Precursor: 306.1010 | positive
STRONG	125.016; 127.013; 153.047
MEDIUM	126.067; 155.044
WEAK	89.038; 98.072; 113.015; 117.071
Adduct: [M+H]+
Neutral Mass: 305.0931
Formula: C15H16ClN3O2
Fragments: 153.047 C9H10Cl+; 126.067 C5H8N3O+; 125.016 C7H6Cl+
Rdbe: 9
Smiles: Cn1ccnc(NC(=O)C(C)(C)c2cccc(Cl)c2)c1=O
Instrument: Bruker timsTOF Pro 2
Collision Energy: 40 eV
Ccs: 171.6
